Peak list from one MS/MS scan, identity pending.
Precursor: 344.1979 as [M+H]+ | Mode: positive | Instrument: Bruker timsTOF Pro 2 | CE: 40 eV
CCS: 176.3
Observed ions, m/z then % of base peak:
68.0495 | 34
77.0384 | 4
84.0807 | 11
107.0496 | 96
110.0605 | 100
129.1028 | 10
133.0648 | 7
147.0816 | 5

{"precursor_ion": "C19H26N3O3+", "formula": "C19H25N3O3", "rdbe": "9", "smiles": "Cc1noc(C)c1COc1ccc(CNC2CCCCNC2=O)cc1"}
